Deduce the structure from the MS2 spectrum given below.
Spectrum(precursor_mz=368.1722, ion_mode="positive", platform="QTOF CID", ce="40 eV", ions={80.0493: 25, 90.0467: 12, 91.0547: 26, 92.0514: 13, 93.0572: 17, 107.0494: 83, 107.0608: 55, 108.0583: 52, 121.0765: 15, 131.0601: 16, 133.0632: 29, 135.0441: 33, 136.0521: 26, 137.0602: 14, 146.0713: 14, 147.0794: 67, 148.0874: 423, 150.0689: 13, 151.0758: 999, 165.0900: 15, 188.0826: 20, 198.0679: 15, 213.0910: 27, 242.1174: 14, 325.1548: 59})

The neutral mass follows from [M+H]+ as 368.1722 - 1.0073 = 367.1649 Da.
Mass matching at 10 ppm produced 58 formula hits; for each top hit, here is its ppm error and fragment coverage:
C19H21N5O3 +1.3 ppm, 100%
C16H22FN5O4 -1.8 ppm, 100%
C17H26N3O4P -3.2 ppm, 100%
C14H22ClN9O +3.6 ppm, 100%
Equal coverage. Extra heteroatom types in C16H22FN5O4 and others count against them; C19H21N5O3 stands (+1.3 ppm, RDBE 12).
Subformula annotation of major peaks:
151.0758 C9H11O2+, loss of C10H11N5O
147.0794 C10H11O+, loss of C9H11N5O2
135.0441 C8H7O2+, loss of C11H15N5O
107.0494 C7H7O+, loss of C12H15N5O2; hydroxybenzyl
Cleavage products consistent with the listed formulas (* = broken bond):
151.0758 *Cc1ccc(OC)c(OC)c1
135.0441 *c1ccc(OC)c(OC)c1
Taken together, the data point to 3-(3,4-dimethoxyphenyl)-N-[3-(5-methyl-1H-1,2,3,4-tetrazol-1-yl)phenyl]propanamide (C19H21N5O3; COc1ccc(CCC(=O)Nc2cccc(-n3nnnc3C)c2)cc1OC).
